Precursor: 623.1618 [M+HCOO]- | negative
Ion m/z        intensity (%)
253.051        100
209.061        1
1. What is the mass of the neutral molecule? 578.1636
2. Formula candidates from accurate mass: C27H30O14 (+0.1 ppm), C20H39Cl2F3N2O5S2 (+1.1 ppm), C18H30ClF3N8O6S (-2.4 ppm), C24H35Cl2F3O8 (-4.3 ppm); 398 CHNOPSFCl formulas within 5 ppm
3. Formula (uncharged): C27H30O14
4. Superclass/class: Phenylpropanoids and polyketides > Flavonoids
5. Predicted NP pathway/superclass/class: Shikimates and Phenylpropanoids; Flavonoids; Flavones
6. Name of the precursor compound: Chrysin 7-O-beta-gentiobioside
7. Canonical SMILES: O=c1cc(-c2ccccc2)oc2cc(OC3OC(COC4OC(CO)C(O)C(O)C4O)C(O)C(O)C3O)cc(O)c12
8. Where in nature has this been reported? Spartium junceum
9. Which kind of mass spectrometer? Orbitrap ID-X
10. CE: 60% (normalized)
